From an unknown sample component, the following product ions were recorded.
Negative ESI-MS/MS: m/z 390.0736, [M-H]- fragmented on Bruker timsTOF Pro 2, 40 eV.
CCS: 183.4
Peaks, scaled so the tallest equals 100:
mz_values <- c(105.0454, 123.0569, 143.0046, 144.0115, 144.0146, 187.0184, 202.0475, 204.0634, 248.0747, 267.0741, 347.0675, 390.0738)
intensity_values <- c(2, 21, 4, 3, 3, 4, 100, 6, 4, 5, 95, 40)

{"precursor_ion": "C18H14F2N3O3S-", "fragments": "347.0675 C17H13F2N2O2S-, 204.0634 C12H8F2N-, 202.0475 C12H6F2N-, 187.0184 C6H7N2O3S-, 123.0569 C6H7N2O-", "neutral_losses": "CHNO (isocyanic acid) to 347.0675", "formula": "C18H15F2N3O3S", "rdbe": "12", "smiles": "Cn1cc(S(=O)(=O)Nc2ccc(F)cc2-c2ccc(F)cc2)cc1C(N)=O"}
